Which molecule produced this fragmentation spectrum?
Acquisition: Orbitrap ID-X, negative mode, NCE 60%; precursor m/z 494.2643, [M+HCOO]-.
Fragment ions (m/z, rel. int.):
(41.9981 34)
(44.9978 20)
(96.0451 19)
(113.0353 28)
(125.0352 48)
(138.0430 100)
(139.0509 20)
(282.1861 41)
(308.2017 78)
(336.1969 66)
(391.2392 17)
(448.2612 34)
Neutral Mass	449.2678
Precursor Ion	C28H36N3O5-
Formula	C27H35N3O3
Rdbe	12
Smiles	Cc1ccc(C23CC4CC(CC(C(=O)N5CCC6(CC5)NC(=O)N(C)C6=O)(C4)C2)C3)cc1C
